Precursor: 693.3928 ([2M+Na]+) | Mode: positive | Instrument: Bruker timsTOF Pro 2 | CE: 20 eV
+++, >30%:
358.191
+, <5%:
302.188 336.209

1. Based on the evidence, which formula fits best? C18H26FN3O2
